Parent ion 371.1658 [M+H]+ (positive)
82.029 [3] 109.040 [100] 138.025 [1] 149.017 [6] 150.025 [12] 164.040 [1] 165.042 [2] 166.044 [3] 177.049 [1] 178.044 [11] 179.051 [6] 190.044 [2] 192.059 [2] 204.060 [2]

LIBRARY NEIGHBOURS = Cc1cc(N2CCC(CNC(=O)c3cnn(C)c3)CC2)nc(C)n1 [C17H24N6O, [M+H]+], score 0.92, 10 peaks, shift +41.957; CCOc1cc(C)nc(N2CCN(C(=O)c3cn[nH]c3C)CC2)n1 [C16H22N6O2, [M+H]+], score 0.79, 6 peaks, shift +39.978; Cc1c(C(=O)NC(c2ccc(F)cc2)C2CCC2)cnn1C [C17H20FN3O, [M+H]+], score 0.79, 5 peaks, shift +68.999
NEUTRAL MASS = 370.1576
CANDIDATE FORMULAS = C18H22N6OS (+2.5 ppm), C15H32ClN2O2PS (-6.9 ppm), C12H24ClF5N4O (+7.1 ppm); 82 CHNOPSFCl formulas within 10 ppm
FORMULA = C18H22N6OS
PRECURSOR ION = C18H23N6OS+
FRAGMENTS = 178.044 C8H8N3S+, 150.025 C7H6N2S+, 149.017 C7H5N2S+, 109.040 C5H5N2O+
SMILES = Cc1csc2ncnc(N3CCC(CNC(=O)c4cnn(C)c4)CC3)c12
INSTRUMENT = Bruker timsTOF Pro 2
COLLISION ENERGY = 60 eV
CCS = 191.9
